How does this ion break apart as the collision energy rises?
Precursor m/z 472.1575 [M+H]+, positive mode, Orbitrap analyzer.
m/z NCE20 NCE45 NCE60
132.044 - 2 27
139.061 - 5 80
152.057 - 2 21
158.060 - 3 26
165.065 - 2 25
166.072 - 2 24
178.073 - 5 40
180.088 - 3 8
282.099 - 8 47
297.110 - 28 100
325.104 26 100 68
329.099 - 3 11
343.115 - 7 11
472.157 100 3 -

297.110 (C14H13N6O2+) becomes the base peak at high energy, while 472.157 (C20H22N7O7+) holds that role at low energy.
Question: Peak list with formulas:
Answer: 343.115 C15H15N6O4+, 325.104 C15H13N6O3+, 297.110 C14H13N6O2+, 282.099 C14H12N5O2+, 178.073 C7H8N5O+, 166.072 C6H8N5O+, 165.065 C6H7N5O+, 158.060 C10H8NO+
Question: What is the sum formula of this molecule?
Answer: C20H21N7O7
Question: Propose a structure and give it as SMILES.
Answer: Nc1nc(=O)c2c([nH]1)NCC1CN(c3ccc(C(=O)NC(CCC(=O)O)C(=O)O)cc3)C(=O)N21
